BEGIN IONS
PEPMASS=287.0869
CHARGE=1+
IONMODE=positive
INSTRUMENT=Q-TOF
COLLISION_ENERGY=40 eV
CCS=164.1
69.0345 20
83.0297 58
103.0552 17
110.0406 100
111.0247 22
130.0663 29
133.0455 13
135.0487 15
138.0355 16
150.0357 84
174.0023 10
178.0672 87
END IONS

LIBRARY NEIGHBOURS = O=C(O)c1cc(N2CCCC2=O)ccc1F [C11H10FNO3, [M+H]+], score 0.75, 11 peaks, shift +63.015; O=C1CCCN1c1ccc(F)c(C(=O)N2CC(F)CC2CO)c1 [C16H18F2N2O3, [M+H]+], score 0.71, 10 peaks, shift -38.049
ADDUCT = [M+H]+
FORMULA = C12H15FN2O3S
PRECURSOR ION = C12H16FN2O3S+
GROUPS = amide, sulfonamide, benzene ring, aryl fluoride
SMILES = CN(C)S(=O)(=O)c1cc(NC(=O)C2CC2)ccc1F
